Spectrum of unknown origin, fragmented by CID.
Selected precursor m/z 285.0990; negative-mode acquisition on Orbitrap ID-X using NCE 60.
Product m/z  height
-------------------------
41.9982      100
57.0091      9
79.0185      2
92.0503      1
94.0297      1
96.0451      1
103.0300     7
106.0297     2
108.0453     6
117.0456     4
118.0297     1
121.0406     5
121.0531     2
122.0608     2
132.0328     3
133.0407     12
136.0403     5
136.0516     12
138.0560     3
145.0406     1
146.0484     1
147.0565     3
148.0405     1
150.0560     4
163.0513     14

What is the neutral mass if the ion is [M-H]-? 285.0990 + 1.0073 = 286.1063 Da.
17 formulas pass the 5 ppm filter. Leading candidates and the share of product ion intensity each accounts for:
C14H14N4O3 -1.1 ppm, 100%
C9H15ClN8O +1.9 ppm, 100%
C8H15N8O2P +2.5 ppm, 100%
C7H20ClN6O2P -3.9 ppm, 68%
C8H20Cl2N6O -4.5 ppm, 67%
Result: C14H14N4O3 (-1.1 ppm, RDBE 10). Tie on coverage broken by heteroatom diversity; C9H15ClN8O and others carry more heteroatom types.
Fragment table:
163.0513 C8H7N2O2-, loss of C6H6N2O
150.0560 C8H8NO2-, loss of C6H5N3O
136.0516 C6H6N3O-, loss of C8H7NO2
136.0403 C7H6NO2-, loss of C7H7N3O
133.0407 C7H5N2O-, loss of C7H8N2O2
121.0406 C6H5N2O-, loss of C8H8N2O2
108.0453 C6H6NO-, loss of C8H7N3O2
103.0300 C6H3N2-, loss of C8H10N2O3
41.9982 CNO-, loss of C13H13N3O2; cyanate
Putative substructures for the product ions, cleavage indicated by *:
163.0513 *N=Cc1c(CO)cnc(C)c1O
136.0403 *c1c(CO)cnc(C)c1O
133.0407 *N=Cc1c(*)cnc(C)c1O
121.0406 *NC(=O)c1ccncc1
Solution: Pyridoxal isonicotinoyl hydrazone (C14H14N4O3), SMILES c1(C)ncc(CO)c(C=NNC(=O)c2ccncc2)c1O.
